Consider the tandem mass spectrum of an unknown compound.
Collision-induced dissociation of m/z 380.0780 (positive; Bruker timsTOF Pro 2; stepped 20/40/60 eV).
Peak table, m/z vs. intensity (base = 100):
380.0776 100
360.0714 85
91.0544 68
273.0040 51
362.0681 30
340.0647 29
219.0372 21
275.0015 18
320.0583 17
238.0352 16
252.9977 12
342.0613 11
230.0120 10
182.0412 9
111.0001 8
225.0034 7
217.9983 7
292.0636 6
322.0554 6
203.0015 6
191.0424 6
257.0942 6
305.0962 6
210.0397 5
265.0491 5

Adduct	[M+H]+
Formula	C18H13ClF3N3O
Groups	amide, benzene ring, pyrazole, trifluoromethyl, aryl chloride
Smiles	Cc1ccccc1NC(=O)c1cnn(-c2ccc(Cl)cc2)c1C(F)(F)F
Name	1-(4-chlorophenyl)-N-(2-methylphenyl)-5-(trifluoromethyl)-1H-pyrazole-4-carboxamide
